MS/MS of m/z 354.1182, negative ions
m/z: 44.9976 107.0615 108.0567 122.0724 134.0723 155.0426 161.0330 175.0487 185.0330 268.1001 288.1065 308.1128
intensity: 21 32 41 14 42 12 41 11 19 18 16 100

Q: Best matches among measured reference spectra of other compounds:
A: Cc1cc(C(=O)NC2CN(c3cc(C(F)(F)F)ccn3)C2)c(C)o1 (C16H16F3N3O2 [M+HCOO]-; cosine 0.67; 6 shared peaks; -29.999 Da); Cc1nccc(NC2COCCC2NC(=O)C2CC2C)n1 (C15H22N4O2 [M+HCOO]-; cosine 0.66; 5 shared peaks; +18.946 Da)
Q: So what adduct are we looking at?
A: [M+HCOO]-
Q: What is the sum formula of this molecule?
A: C14H14F3N5
Q: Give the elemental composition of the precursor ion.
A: C15H15F3N5O2-
Q: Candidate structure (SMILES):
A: Cc1cc(NC2CN(c3cc(C(F)(F)F)ccn3)C2)ncn1
Q: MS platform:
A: Orbitrap ID-X, MSn scans merged into one pseudo-MS2
Q: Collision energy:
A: merged NCE 15/20/40/60
